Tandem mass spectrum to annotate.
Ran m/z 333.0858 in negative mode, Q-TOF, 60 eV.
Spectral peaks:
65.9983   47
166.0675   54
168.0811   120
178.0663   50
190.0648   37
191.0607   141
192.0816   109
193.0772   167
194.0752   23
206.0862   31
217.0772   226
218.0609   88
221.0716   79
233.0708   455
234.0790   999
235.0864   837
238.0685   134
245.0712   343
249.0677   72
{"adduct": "[M-H]-", "neutral_mass": "334.0929", "precursor_ion": "C17H12F3N2O2-", "fragments": "245.0712 C16H9N2O-, 235.0864 C15H11N2O-, 234.0790 C15H10N2O-, 233.0708 C15H9N2O-, 218.0609 C15H8NO-, 217.0772 C15H9N2-, 193.0772 C13H9N2-, 191.0607 C13H7N2-", "formula": "C17H13F3N2O2", "rdbe": "11", "groups": "benzene ring; pyrimidine; trifluoromethyl", "smiles": "O=c1[nH]c(COCC(F)(F)F)nc2ccc(-c3ccccc3)cc12"}
